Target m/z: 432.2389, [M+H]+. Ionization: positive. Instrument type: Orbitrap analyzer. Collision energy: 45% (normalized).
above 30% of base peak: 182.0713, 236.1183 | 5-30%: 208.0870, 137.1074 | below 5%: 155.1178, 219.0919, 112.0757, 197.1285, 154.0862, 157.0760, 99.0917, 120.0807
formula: C25H29N5O2
smiles: C1CC(OCC#CCN2CCN(C(C)=O)CC2)CCN1c1nc2ccccc2cc1C#N
